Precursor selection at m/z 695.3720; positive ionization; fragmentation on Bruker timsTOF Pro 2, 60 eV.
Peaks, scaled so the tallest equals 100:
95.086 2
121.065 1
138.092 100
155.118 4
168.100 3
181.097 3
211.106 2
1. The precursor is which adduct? [2M+H]+
2. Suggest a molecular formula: C16H24F3N3O2
3. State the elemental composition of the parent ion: C32H49F6N6O4+
4. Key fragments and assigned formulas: 181.097 C9H13N2O2+, 155.118 C8H15N2O+, 138.092 C8H12NO+
5. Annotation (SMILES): O=C1CC2(NC(=O)NC(C3CCCC3)C(F)(F)F)CCCCC2N1
